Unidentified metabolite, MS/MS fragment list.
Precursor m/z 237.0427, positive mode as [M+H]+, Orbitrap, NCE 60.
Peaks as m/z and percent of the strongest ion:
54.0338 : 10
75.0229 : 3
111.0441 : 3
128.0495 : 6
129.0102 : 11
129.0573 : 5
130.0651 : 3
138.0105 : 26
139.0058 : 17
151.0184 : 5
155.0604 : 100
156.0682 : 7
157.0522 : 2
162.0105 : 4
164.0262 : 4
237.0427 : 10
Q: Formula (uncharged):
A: C11H9ClN2O2
Q: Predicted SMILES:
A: Cc1cn(-c2ccccc2Cl)nc1C(=O)O
Q: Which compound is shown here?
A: 1-(2-chlorophenyl)-4-methyl-1H-pyrazole-3-carboxylic acid
